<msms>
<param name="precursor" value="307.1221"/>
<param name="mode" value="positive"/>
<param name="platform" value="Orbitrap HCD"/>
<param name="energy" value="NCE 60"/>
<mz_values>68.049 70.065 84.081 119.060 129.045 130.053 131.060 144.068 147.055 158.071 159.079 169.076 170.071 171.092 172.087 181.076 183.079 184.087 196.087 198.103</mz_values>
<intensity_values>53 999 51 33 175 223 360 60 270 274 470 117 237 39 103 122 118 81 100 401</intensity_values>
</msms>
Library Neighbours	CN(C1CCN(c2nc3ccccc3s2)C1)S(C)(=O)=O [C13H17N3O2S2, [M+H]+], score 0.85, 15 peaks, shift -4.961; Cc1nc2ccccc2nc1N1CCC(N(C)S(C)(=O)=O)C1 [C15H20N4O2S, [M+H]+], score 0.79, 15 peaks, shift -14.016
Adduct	[M+H]+
Formula	C14H18N4O2S
Precursor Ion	C14H19N4O2S+
Smiles	CN(C1CCN(c2cnc3ccccc3n2)C1)S(C)(=O)=O
